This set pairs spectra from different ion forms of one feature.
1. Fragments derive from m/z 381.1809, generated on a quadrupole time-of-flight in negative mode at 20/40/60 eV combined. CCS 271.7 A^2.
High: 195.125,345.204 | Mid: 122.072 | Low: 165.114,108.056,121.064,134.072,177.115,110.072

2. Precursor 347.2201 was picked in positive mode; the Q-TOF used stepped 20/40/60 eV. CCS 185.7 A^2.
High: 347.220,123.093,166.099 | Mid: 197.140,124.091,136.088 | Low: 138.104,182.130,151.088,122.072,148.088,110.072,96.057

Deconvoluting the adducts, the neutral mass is 346.2115 from 381.1809 as [M+Cl]-, 346.2128 from 347.2201 as [M+H]+.
- Empirical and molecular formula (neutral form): C17H26N6O2
- Formula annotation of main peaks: from the [M+H]+ precursor, 197.140 C9H17N4O+; 166.099 C8H12N3O+; 138.104 C7H12N3+; 136.088 C7H10N3+; 123.093 C7H11N2+
- Structure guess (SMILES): Cc1n[nH]c(C2CCOC2CN(C)C(=O)Cc2c(C)nn(C)c2C)n1
